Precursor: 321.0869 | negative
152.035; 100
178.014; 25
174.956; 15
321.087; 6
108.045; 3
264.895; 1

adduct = [M-H]-
formula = C18H14N2O4
precursor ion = C18H13N2O4-
fragments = 178.014 C8H4NO4-, 152.035 C7H6NO3-
name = FzM1.8
smiles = c1ccc2ccc(NC(=O)Nc3cc(O)cc(C(=O)O)c3)cc2c1
instrument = Orbitrap ID-X
collision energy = NCE 15%
